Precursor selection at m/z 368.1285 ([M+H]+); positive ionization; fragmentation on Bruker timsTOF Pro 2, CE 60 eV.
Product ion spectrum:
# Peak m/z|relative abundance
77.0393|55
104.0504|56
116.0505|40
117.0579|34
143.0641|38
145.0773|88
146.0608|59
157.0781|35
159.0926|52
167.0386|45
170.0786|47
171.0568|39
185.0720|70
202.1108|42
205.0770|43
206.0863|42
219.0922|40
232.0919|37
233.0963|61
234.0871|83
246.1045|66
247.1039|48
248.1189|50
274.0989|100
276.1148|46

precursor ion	C19H19ClN5O+
formula	C19H18ClN5O
smiles	CN1CCCN(C(=O)c2cn(-c3ccccc3)nn2)c2cc(Cl)ccc21
name	7-chloro-1-methyl-5-(1-phenyl-1H-1,2,3-triazole-4-carbonyl)-2,3,4,5-tetrahydro-1H-1,5-benzodiazepine
